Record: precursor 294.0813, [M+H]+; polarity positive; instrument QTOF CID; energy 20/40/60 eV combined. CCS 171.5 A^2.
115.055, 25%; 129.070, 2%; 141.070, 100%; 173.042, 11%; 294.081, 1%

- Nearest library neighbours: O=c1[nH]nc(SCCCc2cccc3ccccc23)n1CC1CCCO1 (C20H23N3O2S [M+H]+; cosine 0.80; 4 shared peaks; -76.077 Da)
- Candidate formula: C15H11N5S
- In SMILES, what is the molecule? c1ccc2c(CSc3ccc4nnnn4n3)cccc2c1
- Record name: 6-{[(naphthalen-1-yl)methyl]sulfanyl}-[1,2,3,4]tetrazolo[1,5-b]pyridazine
